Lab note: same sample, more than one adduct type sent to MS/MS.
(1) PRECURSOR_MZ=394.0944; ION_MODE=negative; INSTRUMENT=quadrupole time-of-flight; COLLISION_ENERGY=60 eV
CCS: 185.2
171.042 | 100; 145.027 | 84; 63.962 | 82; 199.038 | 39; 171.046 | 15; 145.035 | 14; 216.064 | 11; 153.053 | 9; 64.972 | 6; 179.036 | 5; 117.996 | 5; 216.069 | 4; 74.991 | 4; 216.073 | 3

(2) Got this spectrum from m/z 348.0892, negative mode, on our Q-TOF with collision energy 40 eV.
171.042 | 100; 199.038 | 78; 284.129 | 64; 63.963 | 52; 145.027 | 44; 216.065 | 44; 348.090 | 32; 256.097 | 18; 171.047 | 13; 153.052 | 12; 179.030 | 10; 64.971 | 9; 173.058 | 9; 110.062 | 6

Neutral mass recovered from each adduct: 349.0962 from 394.0944 as [M+HCOO]-, 349.0965 from 348.0892 as [M-H]-.
1. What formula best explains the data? C15H18F3NO3S
2. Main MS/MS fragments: from the [M-H]- precursor, 284.129 C15H17F3NO-, 199.038 C10H6F3O-, 171.042 C9H6F3-, 145.027 C7H4F3-, 63.963 O2S-
3. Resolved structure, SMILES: O=C(CCc1cccc(C(F)(F)F)c1)NC1CCS(=O)(=O)CC1
